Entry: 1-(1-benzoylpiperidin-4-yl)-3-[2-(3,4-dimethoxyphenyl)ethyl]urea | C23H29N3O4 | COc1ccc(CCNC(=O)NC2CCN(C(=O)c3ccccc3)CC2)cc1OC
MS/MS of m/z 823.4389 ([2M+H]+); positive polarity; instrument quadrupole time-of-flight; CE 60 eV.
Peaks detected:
strong (>30%): 231.1122 165.0933 206.1372 105.0348 188.1075
